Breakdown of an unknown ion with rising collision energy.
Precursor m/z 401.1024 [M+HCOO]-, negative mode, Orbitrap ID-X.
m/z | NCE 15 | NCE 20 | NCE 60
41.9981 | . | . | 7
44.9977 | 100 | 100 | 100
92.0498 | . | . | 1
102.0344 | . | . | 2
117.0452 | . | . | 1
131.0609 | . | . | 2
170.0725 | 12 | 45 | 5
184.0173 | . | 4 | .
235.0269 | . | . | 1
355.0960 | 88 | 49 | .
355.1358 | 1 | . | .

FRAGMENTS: 355.0960 C18H16ClN4O2-, 170.0725 C10H8N3-
FORMULA: C18H17ClN4O2
SMILES: COc1cc(Cl)cc(C(=O)NCCc2cnn(-c3ccccc3)n2)c1
